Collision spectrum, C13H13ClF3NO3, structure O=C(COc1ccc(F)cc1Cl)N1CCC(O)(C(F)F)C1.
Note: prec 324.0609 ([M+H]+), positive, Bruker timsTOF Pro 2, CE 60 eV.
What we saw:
85.0524 7 C4H7NO+
86.0602 100 C4H8NO+
95.0298 12 C3H5F2O+
100.0565 9 C5H7FN+
110.0609 6
118.0471 6 C5H6F2N+
120.0629 16 C5H8F2N+
128.0714 28 C6H10NO2+
128.9911 14
132.0631 8 C6H8F2N+
150.0739 10 C6H10F2NO+
162.0734 27 C7H10F2NO+
